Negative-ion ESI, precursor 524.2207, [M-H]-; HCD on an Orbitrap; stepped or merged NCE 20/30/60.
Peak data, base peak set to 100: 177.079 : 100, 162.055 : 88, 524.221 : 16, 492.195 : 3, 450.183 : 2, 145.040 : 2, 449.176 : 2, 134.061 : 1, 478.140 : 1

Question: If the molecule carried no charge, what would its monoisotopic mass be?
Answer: 525.2264
Question: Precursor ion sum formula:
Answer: C31H30N3O5-
Question: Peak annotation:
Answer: 177.079 C10H11NO2-
Question: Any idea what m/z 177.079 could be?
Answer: C10H11NO2-
Question: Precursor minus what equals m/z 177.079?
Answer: C21H19N2O3
Question: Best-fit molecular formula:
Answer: C31H31N3O5
Question: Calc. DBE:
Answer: 18
Question: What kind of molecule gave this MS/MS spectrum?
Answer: Diazanaphthalenes / Benzodiazines
Question: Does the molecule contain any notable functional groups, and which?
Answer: amide; lactam; methoxy; aniline nitrogen; benzene ring; furan
Question: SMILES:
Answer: COc1ccc(C2Nc3ccccc3C(=O)N2Cc2ccco2)cc1COc1c(C)cc(NC(C)=O)cc1C
